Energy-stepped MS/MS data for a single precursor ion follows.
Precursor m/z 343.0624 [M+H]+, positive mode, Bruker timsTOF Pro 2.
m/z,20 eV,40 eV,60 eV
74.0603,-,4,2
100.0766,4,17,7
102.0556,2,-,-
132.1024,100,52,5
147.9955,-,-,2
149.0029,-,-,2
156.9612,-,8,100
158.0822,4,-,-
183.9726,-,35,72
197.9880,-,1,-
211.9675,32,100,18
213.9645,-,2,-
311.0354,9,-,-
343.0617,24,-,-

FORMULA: C15H16Cl2N2O3
SMILES: COCC1CN(C(=O)c2[nH]c3ccc(Cl)cc3c2Cl)CCO1
